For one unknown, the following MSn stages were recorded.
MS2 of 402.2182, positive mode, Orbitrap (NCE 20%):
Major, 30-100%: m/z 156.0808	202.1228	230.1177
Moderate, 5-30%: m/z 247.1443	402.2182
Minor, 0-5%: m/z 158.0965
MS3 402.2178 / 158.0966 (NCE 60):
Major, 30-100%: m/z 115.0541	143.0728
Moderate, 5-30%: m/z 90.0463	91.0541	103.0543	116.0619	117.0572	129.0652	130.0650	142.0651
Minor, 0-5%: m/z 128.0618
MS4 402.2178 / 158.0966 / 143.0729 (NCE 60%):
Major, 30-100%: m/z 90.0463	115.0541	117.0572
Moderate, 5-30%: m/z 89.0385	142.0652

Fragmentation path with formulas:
C25H28N3O2+, minus C14H16N2O2 gives C11H12N+, minus CH3 gives C10H9N+
Q: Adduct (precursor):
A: [M+H]+
Q: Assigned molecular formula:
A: C25H27N3O2
Q: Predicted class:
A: Carboxylic acids and derivatives / Amino acids, peptides, and analogues
Q: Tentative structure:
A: CC(C)CC(C(=O)N1CCc2[nH]c3ccccc3c2C1)N1Cc2ccccc2C1=O
